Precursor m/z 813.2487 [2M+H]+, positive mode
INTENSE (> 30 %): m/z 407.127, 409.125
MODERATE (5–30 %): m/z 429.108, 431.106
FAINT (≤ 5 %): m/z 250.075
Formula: C22H19ClN4O2
Fragments: 407.127 C22H20ClN4O2+
Rdbe: 15
Smiles: O=C(Cc1c[nH]c2ccccc12)N(Cc1nnc(-c2ccccc2Cl)o1)C1CC1
Instrument: Bruker timsTOF Pro 2
Collision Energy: 20 eV
Ccs: 269.0
